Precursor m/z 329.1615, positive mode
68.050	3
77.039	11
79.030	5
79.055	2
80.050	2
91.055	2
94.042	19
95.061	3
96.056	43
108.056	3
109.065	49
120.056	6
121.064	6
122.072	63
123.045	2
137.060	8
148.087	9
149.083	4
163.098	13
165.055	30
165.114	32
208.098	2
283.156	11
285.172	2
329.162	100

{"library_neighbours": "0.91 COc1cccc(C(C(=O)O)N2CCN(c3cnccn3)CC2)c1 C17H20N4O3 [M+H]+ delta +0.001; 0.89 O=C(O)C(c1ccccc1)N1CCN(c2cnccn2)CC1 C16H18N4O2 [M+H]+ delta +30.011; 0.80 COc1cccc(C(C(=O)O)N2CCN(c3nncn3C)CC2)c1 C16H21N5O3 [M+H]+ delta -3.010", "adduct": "[M+H]+", "formula": "C17H20N4O3", "diagnostic_ions": "77.039 = phenyl", "smiles": "C1CN(c2ncccn2)CCN1C(C(=O)O)c1cccc(OC)c1", "name": "2-(3-methoxyphenyl)-2-[4-(pyrimidin-2-yl)piperazin-1-yl]acetic acid", "instrument": "Bruker timsTOF Pro 2", "collision_energy": "20/40/60 eV combined", "ccs": "179.3"}
